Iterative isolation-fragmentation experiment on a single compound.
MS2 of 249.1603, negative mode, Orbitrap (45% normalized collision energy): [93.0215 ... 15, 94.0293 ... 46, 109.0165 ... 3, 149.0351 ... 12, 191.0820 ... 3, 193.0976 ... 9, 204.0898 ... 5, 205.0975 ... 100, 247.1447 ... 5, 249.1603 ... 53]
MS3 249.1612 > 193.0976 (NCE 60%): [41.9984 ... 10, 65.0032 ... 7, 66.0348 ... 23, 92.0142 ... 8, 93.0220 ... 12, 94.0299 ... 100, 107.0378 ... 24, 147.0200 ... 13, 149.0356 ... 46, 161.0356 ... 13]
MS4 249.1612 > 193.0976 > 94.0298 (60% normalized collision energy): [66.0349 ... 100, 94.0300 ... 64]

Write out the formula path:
C14H21N2O2- -(C4H8)-> C10H13N2O2- -(C5H9NO)-> C5H4NO-
Give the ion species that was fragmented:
[M-H]-
What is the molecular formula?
C14H22N2O2
Structural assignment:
CC(C)CN(CC(C)C)C(=O)c1cncc(O)c1
